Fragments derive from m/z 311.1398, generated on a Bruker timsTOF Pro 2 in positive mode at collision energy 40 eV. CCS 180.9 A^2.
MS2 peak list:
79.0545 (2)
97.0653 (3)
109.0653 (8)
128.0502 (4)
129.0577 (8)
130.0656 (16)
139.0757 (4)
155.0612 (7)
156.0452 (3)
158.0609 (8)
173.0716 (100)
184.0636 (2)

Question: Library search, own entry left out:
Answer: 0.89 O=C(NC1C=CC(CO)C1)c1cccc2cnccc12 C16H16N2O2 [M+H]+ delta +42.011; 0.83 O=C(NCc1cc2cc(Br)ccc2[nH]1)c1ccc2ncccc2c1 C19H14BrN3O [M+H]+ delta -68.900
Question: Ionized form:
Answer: [M+H]+
Question: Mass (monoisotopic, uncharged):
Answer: 310.1317
Question: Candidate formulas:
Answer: C15H19FN2O4 (-1.2 ppm), C18H18N2O3 (+2.5 ppm), C17H23ClO3 (-3.4 ppm), C8H16F2N8O3 (+3.8 ppm), C11H23FN4OS2 (+9.0 ppm); 39 CHNOPSFCl formulas within 10 ppm
Question: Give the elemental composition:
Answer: C18H18N2O3
Question: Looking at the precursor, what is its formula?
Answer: C18H19N2O3+
Question: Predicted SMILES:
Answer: COCC(NC(=O)c1cccc2ncccc12)c1ccc(C)o1
